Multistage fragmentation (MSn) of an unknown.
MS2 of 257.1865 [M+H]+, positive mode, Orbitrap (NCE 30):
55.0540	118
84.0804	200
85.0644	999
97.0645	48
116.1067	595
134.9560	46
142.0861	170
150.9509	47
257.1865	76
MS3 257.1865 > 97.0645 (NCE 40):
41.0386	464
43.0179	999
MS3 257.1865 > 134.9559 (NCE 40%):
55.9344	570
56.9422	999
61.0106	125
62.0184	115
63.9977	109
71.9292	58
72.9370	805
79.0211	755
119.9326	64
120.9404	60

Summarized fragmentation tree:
C13H25N2O3+ -(C7H16N2O2)-> C6H9O+
1. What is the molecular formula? C13H24N2O3
2. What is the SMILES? COC1CC(N(C)C(=O)NCC2CCCOC2)C1
